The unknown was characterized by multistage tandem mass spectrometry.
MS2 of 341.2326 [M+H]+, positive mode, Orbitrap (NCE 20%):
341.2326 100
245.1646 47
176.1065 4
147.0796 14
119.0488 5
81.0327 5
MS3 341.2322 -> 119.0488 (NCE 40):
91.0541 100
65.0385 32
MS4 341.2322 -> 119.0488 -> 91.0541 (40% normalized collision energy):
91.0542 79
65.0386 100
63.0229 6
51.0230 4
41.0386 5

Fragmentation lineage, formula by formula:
C20H29N4O+ -(C12H22N4)-> C8H7O+ -(CO)-> C7H7+
{"formula": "C20H28N4O", "smiles": "Cc1cc(C)n(CCN2CCCN(C(=O)c3ccccc3C)CC2)n1"}
